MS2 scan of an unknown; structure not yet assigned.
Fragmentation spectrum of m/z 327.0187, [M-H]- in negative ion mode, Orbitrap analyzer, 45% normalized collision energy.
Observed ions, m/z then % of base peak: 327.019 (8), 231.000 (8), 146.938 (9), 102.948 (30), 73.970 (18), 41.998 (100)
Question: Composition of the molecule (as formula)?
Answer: C11H12ClF3N2O2S
Question: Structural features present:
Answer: amide; trifluoromethyl; aryl chloride
Question: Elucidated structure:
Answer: FC(F)(F)CCN(CC1CC1)C(=O)c1s[nH]c(=O)c1Cl
